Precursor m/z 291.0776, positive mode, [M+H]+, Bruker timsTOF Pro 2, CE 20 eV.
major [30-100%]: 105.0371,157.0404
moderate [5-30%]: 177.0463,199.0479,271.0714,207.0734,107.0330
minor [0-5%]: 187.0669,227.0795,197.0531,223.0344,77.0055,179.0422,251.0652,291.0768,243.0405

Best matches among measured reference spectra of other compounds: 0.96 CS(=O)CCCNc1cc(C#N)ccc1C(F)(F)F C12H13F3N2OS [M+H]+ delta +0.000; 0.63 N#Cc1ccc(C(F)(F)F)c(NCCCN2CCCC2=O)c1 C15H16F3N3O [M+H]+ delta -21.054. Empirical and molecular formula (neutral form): C12H13F3N2OS. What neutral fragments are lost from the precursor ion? FH (hydrogen fluoride) to 271.0714. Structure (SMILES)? CS(=O)CCCNc1ccc(C(F)(F)F)c(C#N)c1.
